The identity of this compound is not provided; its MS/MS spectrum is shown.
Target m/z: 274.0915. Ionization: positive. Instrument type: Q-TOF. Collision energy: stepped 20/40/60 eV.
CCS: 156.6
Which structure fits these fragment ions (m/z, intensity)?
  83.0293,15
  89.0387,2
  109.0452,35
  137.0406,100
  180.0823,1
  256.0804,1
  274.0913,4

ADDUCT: [M+H]+
FRAGMENTS: 137.0406 C8H6FO+; 109.0452 C7H6F+
FORMULA: C12H16FNO3S
RDBE: 5
GROUPS: amide; sulfone; benzene ring; aryl fluoride
SMILES: Fc1ccc(C)cc1C(=O)NCCS(=O)(=O)CC
